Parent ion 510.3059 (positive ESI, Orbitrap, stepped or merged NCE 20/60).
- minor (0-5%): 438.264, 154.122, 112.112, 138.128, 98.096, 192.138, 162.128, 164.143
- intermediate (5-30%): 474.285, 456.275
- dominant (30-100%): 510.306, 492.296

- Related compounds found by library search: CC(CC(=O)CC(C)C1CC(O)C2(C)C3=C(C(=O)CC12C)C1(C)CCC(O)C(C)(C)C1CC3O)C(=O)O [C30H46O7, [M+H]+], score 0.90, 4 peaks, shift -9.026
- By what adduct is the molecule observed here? [M+H]+
- Exact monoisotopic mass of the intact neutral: 509.2989
- Identify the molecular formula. C27H43NO8
- Major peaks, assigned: 492.296 C27H42NO7+, 474.285 C27H40NO6+, 456.275 C27H38NO5+, 438.264 C27H36NO4+
- Which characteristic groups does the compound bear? alcohol, tertiary amine, piperidine
- 2D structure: CC1CCC2N(C1)CC1C(C(O)C(O)C3(O)C1CC14OC5(O)C(O)CCC1(C)C5CC(O)C34)C2(C)O
- Identity: Germine
